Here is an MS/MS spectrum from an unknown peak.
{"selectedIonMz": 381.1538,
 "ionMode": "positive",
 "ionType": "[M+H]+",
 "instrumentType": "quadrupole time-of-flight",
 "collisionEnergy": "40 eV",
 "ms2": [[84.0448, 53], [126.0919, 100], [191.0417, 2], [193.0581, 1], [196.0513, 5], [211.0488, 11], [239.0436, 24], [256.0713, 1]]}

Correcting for [M+H]+, the parent compound comes out at 381.1538 - 1.0073 = 380.1465 Da.
Taking C18H19F3N4O2 from the 109 candidates at 10 ppm (+1.3 ppm error, RDBE 10).
What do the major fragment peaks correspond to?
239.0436 C11H6F3N2O+, loss of C7H14N2O
211.0488 C10H6F3N2+, loss of C8H14N2O2
126.0919 C7H12NO+, loss of C11H8F3N3O
84.0448 C4H6NO+, loss of C14H14F3N3O
Observed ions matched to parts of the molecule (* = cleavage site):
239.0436 *C(=O)c1cccc(-n2nccc2C(F)(F)F)c1
211.0488 *c1cccc(-n2nccc2C(F)(F)F)c1
126.0919 *C1CC(=O)N(C(C)C)C1
What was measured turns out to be CC(C)N1CC(NC(=O)c2cccc(-n3nccc3C(F)(F)F)c2)CC1=O, i.e. C18H19F3N4O2.
Stereochemistry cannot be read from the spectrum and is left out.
